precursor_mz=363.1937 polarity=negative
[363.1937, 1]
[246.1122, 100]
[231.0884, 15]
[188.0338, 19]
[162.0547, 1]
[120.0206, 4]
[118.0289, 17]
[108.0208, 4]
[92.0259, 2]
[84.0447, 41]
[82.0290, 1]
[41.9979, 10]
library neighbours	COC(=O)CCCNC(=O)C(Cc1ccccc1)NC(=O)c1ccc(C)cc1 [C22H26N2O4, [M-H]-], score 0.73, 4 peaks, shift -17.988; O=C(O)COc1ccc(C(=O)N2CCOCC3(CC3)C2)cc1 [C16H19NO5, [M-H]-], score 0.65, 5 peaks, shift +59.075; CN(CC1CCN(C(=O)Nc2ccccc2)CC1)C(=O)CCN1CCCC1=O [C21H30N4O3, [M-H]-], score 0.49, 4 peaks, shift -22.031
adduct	[M-H]-
neutral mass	364.1998
formula	C19H28N2O5
diagnostic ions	41.9979 = cyanate
smiles	COC(=O)CCCNC(=O)C(CC(C)C)NC(=O)c1ccc(OC)cc1
instrument	Orbitrap ID-X
collision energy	merged NCE 15/20/60
